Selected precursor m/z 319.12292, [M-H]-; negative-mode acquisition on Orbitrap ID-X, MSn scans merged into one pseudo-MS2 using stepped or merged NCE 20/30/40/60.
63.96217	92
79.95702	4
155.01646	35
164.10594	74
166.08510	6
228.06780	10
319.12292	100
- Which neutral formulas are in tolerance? C15H20N4O2S (-1.6 ppm), C14H24O6S (+2.6 ppm), C8H23ClFN6O2P (+2.9 ppm); 23 CHNOPSFCl formulas within 5 ppm
- What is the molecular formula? C15H20N4O2S
- Structure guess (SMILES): Cc1nc(N(C)C)nc(C)c1NS(=O)(=O)Cc1ccccc1
